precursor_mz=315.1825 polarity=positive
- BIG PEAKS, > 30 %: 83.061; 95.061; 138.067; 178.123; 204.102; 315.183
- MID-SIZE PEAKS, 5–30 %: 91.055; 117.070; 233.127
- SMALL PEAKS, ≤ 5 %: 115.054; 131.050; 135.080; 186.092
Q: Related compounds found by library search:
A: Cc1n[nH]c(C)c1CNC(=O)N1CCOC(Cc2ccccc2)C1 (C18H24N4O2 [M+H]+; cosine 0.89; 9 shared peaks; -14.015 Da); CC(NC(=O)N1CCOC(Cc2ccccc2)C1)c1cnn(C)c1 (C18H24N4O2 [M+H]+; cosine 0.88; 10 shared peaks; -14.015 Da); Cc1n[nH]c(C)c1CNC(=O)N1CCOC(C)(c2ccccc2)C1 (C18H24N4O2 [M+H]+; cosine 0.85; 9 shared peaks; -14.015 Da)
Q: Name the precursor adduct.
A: [M+H]+
Q: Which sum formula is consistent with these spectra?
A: C17H22N4O2
Q: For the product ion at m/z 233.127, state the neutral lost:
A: C4H6N2
Q: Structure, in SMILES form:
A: Cn1cc(CNC(=O)N2CCOC(Cc3ccccc3)C2)cn1
Q: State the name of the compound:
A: 2-benzyl-N-[(1-methyl-1H-pyrazol-4-yl)methyl]morpholine-4-carboxamide
Q: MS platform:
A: Bruker timsTOF Pro 2
Q: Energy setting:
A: stepped 20/40/60 eV
Q: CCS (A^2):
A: 182.7
